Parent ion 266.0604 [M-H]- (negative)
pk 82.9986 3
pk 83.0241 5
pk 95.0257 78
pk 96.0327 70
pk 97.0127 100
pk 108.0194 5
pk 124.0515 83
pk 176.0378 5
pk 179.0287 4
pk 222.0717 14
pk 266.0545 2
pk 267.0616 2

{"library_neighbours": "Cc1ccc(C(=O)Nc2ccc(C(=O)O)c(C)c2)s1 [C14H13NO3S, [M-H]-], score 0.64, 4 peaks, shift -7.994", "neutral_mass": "267.0678", "formula": "C11H13N3O3S", "precursor_ion": "C11H12N3O3S-", "fragments": "222.0717 C10H12N3OS-, 124.0515 C5H6N3O-, 108.0194 C4H2N3O-, 97.0127 C5H5S-, 96.0327 C4H4N2O-, 95.0257 C4H3N2O-, 83.0241 C3H3N2O-", "groups": "carboxylic acid, tertiary amine, thiophene", "smiles": "Cc1noc(CN(C)Cc2ccsc2C(=O)O)n1", "instrument": "Bruker timsTOF Pro 2", "collision_energy": "stepped 20/40/60 eV", "ccs": "163.2"}
